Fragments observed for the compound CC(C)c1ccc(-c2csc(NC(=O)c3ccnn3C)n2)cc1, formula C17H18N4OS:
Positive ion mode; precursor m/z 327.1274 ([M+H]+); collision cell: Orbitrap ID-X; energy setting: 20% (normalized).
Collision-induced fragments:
strong (>30%): 327.1270 [C17H19N4OS+]
medium (5-30%): 245.0743 [C13H13N2OS+]
weak (<5%): 109.0395 [C5H5N2O+] 309.1169 [C17H17N4S+]
